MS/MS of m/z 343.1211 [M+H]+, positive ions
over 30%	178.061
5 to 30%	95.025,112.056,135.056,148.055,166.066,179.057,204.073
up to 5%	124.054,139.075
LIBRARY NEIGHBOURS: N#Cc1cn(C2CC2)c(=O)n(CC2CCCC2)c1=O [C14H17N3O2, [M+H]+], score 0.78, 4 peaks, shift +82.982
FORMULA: C17H15FN4O3
PRECURSOR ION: C17H16FN4O3+
FRAGMENTS: 178.061 C8H8N3O2+, 148.055 C9H7FN+, 124.054 C7H7FN+, 112.056 C6H7FN+
SMILES: c1c(C#N)c(=O)n(CCC(=O)Nc2cccc(F)c2)c(=O)n1C1CC1
INSTRUMENT: Bruker timsTOF Pro 2
COLLISION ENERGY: 40 eV
CCS: 185.5
